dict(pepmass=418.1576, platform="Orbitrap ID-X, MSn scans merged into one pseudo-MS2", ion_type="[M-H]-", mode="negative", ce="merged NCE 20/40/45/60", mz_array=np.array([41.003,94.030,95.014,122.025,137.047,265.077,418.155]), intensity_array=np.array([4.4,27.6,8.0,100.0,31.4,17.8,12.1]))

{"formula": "C24H22FN3O3", "smiles": "COc1ccc(OC)c(NC(=O)CCc2c(-c3ccc(F)cc3)nc3ccccn23)c1"}
